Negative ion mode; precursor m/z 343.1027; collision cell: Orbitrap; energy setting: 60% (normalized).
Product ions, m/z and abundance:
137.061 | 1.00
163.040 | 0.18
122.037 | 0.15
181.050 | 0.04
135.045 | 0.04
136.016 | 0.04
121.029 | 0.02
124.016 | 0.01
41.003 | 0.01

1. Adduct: [M-H]-
2. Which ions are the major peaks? 181.050 C9H9O4-; 163.040 C9H7O3-; 137.061 C8H9O2-; 135.045 C8H7O2-; 122.037 C7H6O2-
3. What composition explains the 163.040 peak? C9H7O3-
4. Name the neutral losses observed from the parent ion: C6H10O5 (an anhydrohexose) to 181.050; C6H12O6 (a hexose) to 163.040
5. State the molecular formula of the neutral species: C15H20O9
6. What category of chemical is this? Carbohydrates and carbohydrate conjugates
7. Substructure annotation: carboxylic acid; phenol; alcohol; glycoside; benzene ring
8. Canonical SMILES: O=C(O)CCc1cccc(O)c1OC1OC(CO)C(O)C(O)C1O
